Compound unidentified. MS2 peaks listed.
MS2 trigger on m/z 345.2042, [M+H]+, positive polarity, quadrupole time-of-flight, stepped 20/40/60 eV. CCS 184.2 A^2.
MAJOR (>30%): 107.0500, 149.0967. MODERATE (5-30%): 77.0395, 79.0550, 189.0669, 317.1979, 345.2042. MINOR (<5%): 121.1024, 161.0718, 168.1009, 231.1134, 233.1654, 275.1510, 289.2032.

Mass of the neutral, [M+H]+ basis: 345.2042 - 1.0073 = 344.1969 Da
Taking C17H24N6O2 from the 38 candidates at 10 ppm (+2.5 ppm error, RDBE 9).
Assign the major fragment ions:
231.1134 C13H15N2O2+, loss of C4H10N4
149.0967 C10H13O+, loss of C7H12N6O
107.0500 C7H7O+, loss of C10H18N6O
79.0550 C6H7+, loss of C11H18N6O2
77.0395 C6H5+, loss of C11H20N6O2; phenyl
Bond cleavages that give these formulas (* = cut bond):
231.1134 *CC(=O)N1CCN(Cc2cccc(O*)c2)CC1
149.0967 *Cc1cccc(OC(C)C)c1
107.0500 *Cc1cccc(O*)c1
79.0550 *c1cccc(*)c1
The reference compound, CC(C)Oc1cccc(CN2CCN(C(=O)Cn3cnnn3)CC2)c1, has the formula C17H24N6O2.
